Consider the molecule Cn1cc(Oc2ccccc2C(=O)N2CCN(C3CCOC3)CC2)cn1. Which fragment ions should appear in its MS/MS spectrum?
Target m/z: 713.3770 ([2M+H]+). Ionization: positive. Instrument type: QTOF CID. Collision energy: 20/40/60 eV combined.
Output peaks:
big peaks, >30% at m/z 357.1918.
mid-size peaks, 5-30% at m/z 157.1344 160.0384 174.0544 201.0664 202.0636.
Ion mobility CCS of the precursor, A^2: 263.2
